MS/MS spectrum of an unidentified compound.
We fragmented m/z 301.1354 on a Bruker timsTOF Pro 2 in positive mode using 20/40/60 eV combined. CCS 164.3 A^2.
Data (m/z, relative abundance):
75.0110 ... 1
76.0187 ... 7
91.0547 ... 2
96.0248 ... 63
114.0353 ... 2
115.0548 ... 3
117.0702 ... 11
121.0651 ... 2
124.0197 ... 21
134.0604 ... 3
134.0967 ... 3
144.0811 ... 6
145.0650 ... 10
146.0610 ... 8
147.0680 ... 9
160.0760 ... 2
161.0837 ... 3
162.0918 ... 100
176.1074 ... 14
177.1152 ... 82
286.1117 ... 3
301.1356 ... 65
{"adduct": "[M+H]+", "precursor_ion": "C17H18FN2O2+", "fragments": "177.1152 C11H15NO+, 176.1074 C11H14NO+, 162.0918 C10H12NO+, 147.0680 C9H9NO+, 145.0650 C10H9O+, 124.0197 C6H3FNO+, 117.0702 C9H9+, 96.0248 C5H3FN+", "formula": "C17H17FN2O2", "rdbe": "10", "smiles": "COc1ccc(C)c2c1N(C(=O)c1ccc(F)cn1)CCC2", "name": "1-(5-fluoropyridine-2-carbonyl)-8-methoxy-5-methyl-1,2,3,4-tetrahydroquinoline"}
